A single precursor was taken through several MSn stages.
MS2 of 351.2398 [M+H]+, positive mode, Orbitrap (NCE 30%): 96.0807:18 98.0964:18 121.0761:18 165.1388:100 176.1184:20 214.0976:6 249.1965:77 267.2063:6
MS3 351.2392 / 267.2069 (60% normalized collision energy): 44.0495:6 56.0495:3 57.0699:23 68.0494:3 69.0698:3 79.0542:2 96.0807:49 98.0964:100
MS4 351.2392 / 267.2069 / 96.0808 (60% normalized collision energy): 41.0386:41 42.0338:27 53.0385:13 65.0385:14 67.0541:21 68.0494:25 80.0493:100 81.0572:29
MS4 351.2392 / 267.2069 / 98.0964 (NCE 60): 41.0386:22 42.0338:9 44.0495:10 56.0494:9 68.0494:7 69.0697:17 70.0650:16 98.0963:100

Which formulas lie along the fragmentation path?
C18H31N4O3+, minus C3H4N2O gives C15H27N2O2+, minus C9H17NO2 gives C6H10N+
C18H31N4O3+, minus C3H4N2O gives C15H27N2O2+, minus C9H15NO2 gives C6H12N+
FORMULA: C18H30N4O3
SMILES: Cc1noc(C2CC(O)CN2CC2CCN(C(=O)CC(C)C)CC2)n1
